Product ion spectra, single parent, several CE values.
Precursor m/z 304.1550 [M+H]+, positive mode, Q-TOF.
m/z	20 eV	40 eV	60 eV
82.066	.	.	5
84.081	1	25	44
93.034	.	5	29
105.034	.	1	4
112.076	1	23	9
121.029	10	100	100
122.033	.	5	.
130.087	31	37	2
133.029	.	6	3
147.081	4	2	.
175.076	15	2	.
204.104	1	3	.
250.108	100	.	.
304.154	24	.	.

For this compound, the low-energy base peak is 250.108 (C13H16NO4+) and the high-energy base peak is 121.029 (C7H5O2+).
fragments: 250.108 C13H16NO4+; 175.076 C11H11O2+; 130.087 C6H12NO2+; 121.029 C7H5O2+; 112.076 C6H10NO+; 93.034 C6H5O+; 84.081 C5H10N+
formula: C17H21NO4
smiles: CC1(C(=O)O)CCN(C(=O)c2ccccc2OCC2CC2)C1
